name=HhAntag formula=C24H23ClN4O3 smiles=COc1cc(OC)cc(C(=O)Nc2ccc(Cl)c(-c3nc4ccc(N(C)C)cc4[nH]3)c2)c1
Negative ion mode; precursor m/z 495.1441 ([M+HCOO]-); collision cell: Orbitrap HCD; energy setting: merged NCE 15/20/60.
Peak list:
-----
(108.021 10)
(122.037 3)
(123.045 4)
(295.038 3)
(296.046 5)
(311.069 18)
(433.106 11)
(449.137 100)
-----
